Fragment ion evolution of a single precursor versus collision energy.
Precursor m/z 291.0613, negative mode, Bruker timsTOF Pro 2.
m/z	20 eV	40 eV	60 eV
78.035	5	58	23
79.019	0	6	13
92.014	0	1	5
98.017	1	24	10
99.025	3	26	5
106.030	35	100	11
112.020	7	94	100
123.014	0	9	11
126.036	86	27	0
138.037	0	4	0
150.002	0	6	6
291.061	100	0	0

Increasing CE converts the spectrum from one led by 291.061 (C14H12FN2O2S-) to one led by 112.020 (C8H2N-).
Adduct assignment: [M-H]-. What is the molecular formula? C14H13FN2O2S. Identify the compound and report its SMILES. S(C)c1cccc(NC(=O)Cn2cc(F)ccc2=O)c1.
